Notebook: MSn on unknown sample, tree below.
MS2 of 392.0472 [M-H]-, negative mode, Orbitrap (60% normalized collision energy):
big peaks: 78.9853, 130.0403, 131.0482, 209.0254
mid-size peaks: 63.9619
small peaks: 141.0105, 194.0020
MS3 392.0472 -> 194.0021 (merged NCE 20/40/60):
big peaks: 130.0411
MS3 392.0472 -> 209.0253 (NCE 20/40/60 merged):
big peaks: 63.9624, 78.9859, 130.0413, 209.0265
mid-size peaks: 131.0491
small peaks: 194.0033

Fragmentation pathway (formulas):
C17H15ClN3O4S- -(C8H10N2O2S)-> C9H5ClNO2-
FORMULA: C17H16ClN3O4S
SMILES: Cc1cc(Cl)ccc1OCc1nc(-c2ccc(NS(C)(=O)=O)cc2)no1
